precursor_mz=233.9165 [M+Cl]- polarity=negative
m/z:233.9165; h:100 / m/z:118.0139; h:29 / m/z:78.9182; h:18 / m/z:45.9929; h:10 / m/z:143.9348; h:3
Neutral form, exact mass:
198.9480
Molecular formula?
C3H6BrNO4
The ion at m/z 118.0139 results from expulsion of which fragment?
BrClH2
Degree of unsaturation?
1
SMILES:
O=[N+]([O-])C(Br)(CO)CO
Any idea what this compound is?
bronopol
Instrument:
Orbitrap ID-X
Which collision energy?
merged NCE 15/20/60
